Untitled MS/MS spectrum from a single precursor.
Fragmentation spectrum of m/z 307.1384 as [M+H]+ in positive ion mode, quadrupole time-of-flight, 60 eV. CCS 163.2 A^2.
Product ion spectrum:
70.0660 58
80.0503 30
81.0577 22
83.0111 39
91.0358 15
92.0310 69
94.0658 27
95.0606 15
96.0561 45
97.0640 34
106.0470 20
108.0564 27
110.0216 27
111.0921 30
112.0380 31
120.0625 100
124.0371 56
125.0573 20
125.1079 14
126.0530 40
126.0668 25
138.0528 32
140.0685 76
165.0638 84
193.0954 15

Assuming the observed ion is [M+H]+, M is 307.1384 - 1.0073 = 306.1311 Da.
31 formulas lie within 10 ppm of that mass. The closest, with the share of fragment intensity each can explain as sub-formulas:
C12H17F3N4O2 +2.5 ppm, 100%
C10H14N10O2 +3.3 ppm, 89%
C12H20F2N4OS -4.8 ppm, 85%
C9H18N6O6 +7.6 ppm, 74%
C11H19FN4O5 -9.2 ppm, 74%
Looks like C12H17F3N4O2 is the answer: fragments fit, +2.5 ppm, RDBE 5.
Fragments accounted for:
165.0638 C6H8F3N2+, loss of C6H10N2O2
140.0685 C5H9F3N+, loss of C7H9N3O2
124.0371 C4H5F3N+, loss of C8H13N3O2
120.0625 C5H8F2N+, loss of C7H10FN3O2
96.0561 C4H6N3+, loss of C8H12F3NO2
92.0310 C3H4F2N+, loss of C9H14FN3O2
70.0660 C4H8N+, loss of C8H10F3N3O2
In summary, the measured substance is Cc1nc(C(=O)N2CC(C)N(CC(F)(F)F)C(C)C2)no1, of composition C12H17F3N4O2.
Isomers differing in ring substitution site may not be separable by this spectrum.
